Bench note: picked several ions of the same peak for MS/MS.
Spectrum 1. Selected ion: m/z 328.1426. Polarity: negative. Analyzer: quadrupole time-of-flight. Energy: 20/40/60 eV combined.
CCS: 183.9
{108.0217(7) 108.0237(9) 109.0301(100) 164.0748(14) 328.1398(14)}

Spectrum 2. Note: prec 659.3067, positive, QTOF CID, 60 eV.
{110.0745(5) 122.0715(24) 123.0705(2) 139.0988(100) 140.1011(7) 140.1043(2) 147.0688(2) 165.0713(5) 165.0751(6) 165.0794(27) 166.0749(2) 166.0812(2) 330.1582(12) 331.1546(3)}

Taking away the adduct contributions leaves 329.1499 from 328.1426 as [M-H]-, 329.1497 from 659.3067 as [2M+H]+.
1. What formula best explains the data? C16H19N5O3
2. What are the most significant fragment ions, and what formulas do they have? from the [M-H]- precursor, 164.0748 C9H10NO2-; 109.0301 C6H5O2-; 108.0237 C6H4O2-; 108.0217 C4H2N3O-
3. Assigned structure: O=C(NCc1nnc2n1CCC2)NCC1COc2ccccc2O1
